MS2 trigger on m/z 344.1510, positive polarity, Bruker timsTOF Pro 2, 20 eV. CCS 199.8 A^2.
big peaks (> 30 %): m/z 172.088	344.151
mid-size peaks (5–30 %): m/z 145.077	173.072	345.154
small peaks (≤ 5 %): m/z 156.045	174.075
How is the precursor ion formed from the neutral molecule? [M+H]+
MolecularFormula: C20H17N5O
Predicted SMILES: CC(NC(=O)c1ccc2ccccc2n1)c1ccc(-n2cncn2)cc1
